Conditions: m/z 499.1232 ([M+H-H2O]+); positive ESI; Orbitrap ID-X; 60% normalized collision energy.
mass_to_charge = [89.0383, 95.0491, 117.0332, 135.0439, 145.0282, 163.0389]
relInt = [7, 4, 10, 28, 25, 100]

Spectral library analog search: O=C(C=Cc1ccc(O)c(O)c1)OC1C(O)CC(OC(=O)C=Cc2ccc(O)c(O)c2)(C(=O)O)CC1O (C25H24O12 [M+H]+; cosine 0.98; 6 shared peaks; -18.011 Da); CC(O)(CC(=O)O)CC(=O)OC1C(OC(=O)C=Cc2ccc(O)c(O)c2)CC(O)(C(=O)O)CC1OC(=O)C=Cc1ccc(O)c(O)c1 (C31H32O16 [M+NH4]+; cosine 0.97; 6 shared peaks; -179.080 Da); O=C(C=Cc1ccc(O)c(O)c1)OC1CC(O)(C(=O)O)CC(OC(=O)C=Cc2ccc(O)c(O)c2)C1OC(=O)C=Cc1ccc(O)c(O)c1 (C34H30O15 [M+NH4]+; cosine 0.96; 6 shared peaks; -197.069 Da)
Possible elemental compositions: C19H28ClF6O5P (-0.4 ppm), C25H24O12 (-0.6 ppm), C20H25ClF4N2O7 (-4.2 ppm); 286 CHNOPSFCl formulas within 5 ppm
Deduce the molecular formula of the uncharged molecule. C25H24O12
Precursor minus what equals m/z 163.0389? C16H16O8
Which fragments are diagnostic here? 163.0389 = caffeoyl acylium
Is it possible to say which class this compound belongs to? Alcohols and polyols
Metabolite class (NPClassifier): Shikimates and Phenylpropanoids > Phenylpropanoids (C6-C3) > Cinnamic acids and derivatives
Notes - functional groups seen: carboxylic acid; ester; phenol; alcohol; benzene ring
Structure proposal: O=C(C=Cc1ccc(O)c(O)c1)OC1CC(O)(C(=O)O)CC(OC(=O)C=Cc2ccc(O)c(O)c2)C1O
Common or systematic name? Dicaffeoylquinic acid
